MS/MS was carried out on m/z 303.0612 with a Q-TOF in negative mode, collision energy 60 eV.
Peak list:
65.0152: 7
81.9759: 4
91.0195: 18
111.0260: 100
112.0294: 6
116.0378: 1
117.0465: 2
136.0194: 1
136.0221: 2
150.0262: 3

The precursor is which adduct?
[M-H]-
Molecule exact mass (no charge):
304.0682
Formula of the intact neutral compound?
C15H13FN2O2S
What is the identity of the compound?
N-(3-cyano-4,5-dimethylthiophen-2-yl)-2-(4-fluorophenoxy)acetamide
Connectivity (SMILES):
Cc1sc(NC(=O)COc2ccc(F)cc2)c(C#N)c1C
